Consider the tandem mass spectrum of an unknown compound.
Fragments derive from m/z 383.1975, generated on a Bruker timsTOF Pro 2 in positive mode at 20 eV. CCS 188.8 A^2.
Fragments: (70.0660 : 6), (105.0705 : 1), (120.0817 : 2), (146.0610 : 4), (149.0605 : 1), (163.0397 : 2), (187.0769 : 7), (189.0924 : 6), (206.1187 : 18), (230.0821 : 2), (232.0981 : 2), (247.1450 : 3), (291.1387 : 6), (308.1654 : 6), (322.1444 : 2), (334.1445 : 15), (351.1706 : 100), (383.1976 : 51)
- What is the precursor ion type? [M+H]+
- Uncharged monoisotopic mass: 382.1893
- Precursor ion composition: C22H27N2O4+
- Which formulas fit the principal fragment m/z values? 351.1706 C21H23N2O3+; 334.1445 C21H20NO3+; 206.1187 C12H16NO2+; 189.0924 C12H13O2+; 187.0769 C12H11O2+
- Calculated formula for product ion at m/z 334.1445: C21H20NO3+
- Can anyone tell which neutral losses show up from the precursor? CH4O (methanol) to 351.1706
- Is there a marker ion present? 70.0660 = pyrrolinium (proline/pyrrolidine immonium)
- What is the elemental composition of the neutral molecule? C22H26N2O4
- Ring/double-bond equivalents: 11
- Please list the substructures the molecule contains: methoxy; urea; benzene ring; pyrrolidine
- Top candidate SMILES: COCc1cccc(CNC(=O)N2CCCC2c2cccc3c2OCCO3)c1
